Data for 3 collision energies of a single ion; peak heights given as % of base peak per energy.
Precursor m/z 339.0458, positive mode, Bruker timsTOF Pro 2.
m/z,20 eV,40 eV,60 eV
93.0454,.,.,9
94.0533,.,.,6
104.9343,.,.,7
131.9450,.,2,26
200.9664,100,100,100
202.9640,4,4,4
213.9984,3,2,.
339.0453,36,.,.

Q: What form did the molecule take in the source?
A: [M+H]+
Q: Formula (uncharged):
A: C13H15BrN4O2
Q: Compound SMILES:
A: COc1ccc(N(C)C(=O)c2nn(C)c(C)c2Br)nc1
